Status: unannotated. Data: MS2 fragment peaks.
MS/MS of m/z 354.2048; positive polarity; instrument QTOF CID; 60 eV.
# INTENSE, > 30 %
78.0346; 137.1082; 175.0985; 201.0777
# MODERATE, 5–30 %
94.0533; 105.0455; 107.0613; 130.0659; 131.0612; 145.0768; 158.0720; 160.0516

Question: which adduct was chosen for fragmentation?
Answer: [M+H]+
Question: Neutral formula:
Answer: C18H23N7O
Question: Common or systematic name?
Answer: 3-[3-methyl-1-(pyridin-2-yl)-1H-pyrazol-5-yl]-1-[2-(1,3,5-trimethyl-1H-pyrazol-4-yl)ethyl]urea
Question: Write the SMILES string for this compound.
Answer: Cc1cc(NC(=O)NCCc2c(C)nn(C)c2C)n(-c2ccccn2)n1
